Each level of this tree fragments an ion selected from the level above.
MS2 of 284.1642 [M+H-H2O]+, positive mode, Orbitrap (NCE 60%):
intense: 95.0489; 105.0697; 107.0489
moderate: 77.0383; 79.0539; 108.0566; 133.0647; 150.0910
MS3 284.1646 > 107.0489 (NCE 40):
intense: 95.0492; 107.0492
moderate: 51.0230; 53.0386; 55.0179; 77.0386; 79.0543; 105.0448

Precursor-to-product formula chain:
C18H22NO2+ -(C11H15NO)-> C7H7O+
Q: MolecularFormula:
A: C18H23NO3
Q: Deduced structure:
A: CC(COc1ccccc1)NC(C)C(O)c1ccc(O)cc1
Q: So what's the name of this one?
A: isoxsuprine
